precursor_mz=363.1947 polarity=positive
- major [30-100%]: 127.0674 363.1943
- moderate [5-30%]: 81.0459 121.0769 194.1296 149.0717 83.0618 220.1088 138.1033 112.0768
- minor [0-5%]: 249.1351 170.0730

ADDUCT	[M+H]+
FORMULA	C17H23FN6O2
SMILES	CCN1C(=O)CC(C(=O)NCc2cnn(CCF)c2)C1c1nccn1C
INSTRUMENT	Bruker timsTOF Pro 2
COLLISION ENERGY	stepped 20/40/60 eV
CCS	185.4
